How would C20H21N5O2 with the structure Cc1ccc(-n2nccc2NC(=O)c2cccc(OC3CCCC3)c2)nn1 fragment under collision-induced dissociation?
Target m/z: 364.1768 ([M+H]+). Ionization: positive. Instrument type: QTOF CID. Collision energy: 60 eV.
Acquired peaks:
strong (>30%): 93.034 [C6H5O+] 121.029 [C7H5O2+]
medium (5-30%): 65.039 [C5H5+]
CCS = 194.8
